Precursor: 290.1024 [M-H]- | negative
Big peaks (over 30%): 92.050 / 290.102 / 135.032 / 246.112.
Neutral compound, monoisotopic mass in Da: 291.1107
Formulas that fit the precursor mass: C10H18ClN5O3 (-0.5 ppm), C10H17F4NO4 (+1.0 ppm), C16H18FNOS (+1.2 ppm), C6H16F3N7OS (+2.6 ppm), C15H17NO5 (-3.4 ppm); 12 CHNOPSFCl formulas within 5 ppm
Deduce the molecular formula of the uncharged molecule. C15H17NO5
Give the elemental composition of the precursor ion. C15H16NO5-
Parent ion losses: CO2 (carbon dioxide) to 246.112
Compound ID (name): Obscurolide A1
Suggested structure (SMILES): CC(O)C=CC1OC(=O)CC1Nc1ccc(C(=O)O)cc1
Instrument: Orbitrap ID-X
CE: NCE 20/30/60 merged
